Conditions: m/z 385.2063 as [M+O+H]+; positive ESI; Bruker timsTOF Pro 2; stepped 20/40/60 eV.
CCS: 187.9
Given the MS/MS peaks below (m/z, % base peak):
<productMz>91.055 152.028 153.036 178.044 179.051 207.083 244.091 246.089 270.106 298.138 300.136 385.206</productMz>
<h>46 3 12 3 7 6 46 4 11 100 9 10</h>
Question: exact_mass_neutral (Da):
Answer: 368.2035
Question: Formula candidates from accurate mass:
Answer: C21H28N4S (+1.7 ppm), C17H28N4O5 (-5.1 ppm), C17H30F2O6 (+8.3 ppm), C20H27F3N2O (-9.3 ppm); 48 CHNOPSFCl formulas within 10 ppm
Question: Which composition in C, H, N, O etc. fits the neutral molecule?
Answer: C21H28N4S
Question: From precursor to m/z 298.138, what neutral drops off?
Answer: C4H9NO
Question: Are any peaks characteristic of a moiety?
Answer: 91.055 = benzyl/tropylium
Question: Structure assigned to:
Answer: 1-[6-(benzylsulfanyl)pyrazin-2-yl]-4-(pyrrolidin-1-yl)azepane
Question: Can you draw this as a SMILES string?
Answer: c1ccc(CSc2cncc(N3CCCC(N4CCCC4)CC3)n2)cc1
